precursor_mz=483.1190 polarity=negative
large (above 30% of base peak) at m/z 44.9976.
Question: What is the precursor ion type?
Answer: [M+HCOO]-
Question: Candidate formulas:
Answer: C21H19ClN6O3 (+0.2 ppm), C15H23FN4O8S (-2.9 ppm), C17H27Cl2F3O5 (+4.6 ppm); 137 CHNOPSFCl formulas within 5 ppm
Question: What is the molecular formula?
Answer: C21H19ClN6O3
Question: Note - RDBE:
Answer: 15
Question: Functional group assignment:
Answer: amide, benzene ring, piperazine, furan, aryl chloride
Question: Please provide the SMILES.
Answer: O=C(COc1ccc(Cl)cc1)N1CCN(c2ccc3nnc(-c4ccco4)n3n2)CC1
Question: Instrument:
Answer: Orbitrap ID-X
Question: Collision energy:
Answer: NCE 15%
